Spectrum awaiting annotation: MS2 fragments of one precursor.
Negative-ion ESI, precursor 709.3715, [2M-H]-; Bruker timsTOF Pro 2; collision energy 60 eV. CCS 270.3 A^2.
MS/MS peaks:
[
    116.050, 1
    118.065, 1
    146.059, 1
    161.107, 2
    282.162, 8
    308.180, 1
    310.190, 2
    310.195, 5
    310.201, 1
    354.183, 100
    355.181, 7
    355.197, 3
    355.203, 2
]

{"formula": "C20H25N3O3", "smiles": "Cn1cc(C(=O)Nc2ccc(CCC(=O)O)cc2)c(C2CCCCC2)n1", "name": "3-[4-(3-cyclohexyl-1-methyl-1H-pyrazole-4-amido)phenyl]propanoic acid"}
